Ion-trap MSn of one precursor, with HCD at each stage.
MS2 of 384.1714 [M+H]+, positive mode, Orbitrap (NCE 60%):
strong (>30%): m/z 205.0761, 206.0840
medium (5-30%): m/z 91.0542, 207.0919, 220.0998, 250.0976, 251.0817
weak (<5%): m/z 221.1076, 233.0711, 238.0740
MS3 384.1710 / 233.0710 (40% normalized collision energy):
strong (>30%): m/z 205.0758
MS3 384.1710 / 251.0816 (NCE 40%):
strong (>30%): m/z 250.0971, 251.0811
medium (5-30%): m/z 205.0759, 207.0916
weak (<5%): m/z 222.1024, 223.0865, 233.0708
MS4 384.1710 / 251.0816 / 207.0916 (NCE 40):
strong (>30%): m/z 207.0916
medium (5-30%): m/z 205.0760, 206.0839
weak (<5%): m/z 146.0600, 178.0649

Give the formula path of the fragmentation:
C24H22N3O2+, minus C9H13NO gives C15H9N2O+
formula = C24H21N3O2
smiles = O=C(NC(CO)Cc1ccccc1)c1cc(-c2ccccn2)nc2ccccc12
